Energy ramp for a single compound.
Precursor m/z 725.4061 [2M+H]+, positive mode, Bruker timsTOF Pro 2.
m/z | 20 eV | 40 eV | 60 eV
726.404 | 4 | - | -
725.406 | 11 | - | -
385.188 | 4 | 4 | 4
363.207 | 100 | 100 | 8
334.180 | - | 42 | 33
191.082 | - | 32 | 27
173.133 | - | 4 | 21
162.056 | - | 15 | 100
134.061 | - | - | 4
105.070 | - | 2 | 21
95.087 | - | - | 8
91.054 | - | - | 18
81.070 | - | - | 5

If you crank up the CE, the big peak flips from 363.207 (C23H27N2O2+) to 162.056 (C9H8NO2+).
Assigned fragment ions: 363.207 C23H27N2O2+, 334.180 C22H24NO2+, 191.082 C10H11N2O2+, 173.133 C13H17+, 162.056 C9H8NO2+, 105.070 C8H9+, 91.054 C7H7+. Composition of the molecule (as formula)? C23H26N2O2. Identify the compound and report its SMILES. CC1(c2ccccc2)CCC(NC(=O)C2CNC(=O)c3ccccc32)CC1. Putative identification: N-(4-methyl-4-phenylcyclohexyl)-1-oxo-1,2,3,4-tetrahydroisoquinoline-4-carboxamide.
